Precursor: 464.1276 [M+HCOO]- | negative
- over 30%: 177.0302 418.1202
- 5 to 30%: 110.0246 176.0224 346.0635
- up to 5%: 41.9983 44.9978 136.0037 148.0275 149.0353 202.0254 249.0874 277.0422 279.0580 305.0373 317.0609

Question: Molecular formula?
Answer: C20H19F2N3O5
Question: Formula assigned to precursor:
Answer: C21H20F2N3O7-
Question: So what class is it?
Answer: Organoheterocyclic compounds > Pyridines and derivatives > Pyridinecarboxylic acids and derivatives
Question: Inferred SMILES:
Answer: CC1CCOC2Cn3cc(C(=O)NCc4ccc(F)cc4F)c(=O)c(O)c3C(=O)N12
Question: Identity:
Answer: Dolutegravir
Question: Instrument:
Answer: Orbitrap ID-X
Question: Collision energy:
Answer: NCE 15/20/60 merged
